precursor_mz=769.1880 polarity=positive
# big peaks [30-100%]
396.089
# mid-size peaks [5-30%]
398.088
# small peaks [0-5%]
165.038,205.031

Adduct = [2M+Na]+
Formula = C19H19NO5S
Rdbe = 11
Smiles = CC(OC(=O)c1cc2c(s1)CCCC2)C(=O)Nc1ccc2c(c1)OCO2
Instrument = Bruker timsTOF Pro 2
Collision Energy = 60 eV
Ccs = 273.0
